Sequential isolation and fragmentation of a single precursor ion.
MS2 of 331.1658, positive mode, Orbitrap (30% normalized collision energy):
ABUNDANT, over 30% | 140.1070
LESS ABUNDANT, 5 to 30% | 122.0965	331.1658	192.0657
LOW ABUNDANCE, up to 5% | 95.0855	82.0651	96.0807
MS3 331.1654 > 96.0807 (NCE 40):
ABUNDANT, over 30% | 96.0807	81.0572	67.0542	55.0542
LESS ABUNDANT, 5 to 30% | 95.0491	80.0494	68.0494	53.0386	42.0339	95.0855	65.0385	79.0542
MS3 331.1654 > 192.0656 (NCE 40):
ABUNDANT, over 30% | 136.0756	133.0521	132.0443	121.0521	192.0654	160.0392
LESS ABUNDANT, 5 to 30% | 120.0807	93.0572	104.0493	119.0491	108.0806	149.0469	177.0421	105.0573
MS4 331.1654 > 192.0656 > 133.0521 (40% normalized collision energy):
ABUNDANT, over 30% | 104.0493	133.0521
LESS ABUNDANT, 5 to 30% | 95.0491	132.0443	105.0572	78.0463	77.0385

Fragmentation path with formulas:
C18H23N2O4+ -(C12H13NO4)-> C6H10N+
C18H23N2O4+ -(C8H13NO)-> C10H10NO3+ -(C2H3O2)-> C8H7NO+
Q: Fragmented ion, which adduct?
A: [M+H]+
Q: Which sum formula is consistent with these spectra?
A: C18H22N2O4
Q: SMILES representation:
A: COC(=O)c1cc2cc(NC(=O)CCC3CCNCC3)ccc2o1
Q: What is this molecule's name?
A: methyl 5-[3-(piperidin-4-yl)propanamido]-1-benzofuran-2-carboxylate
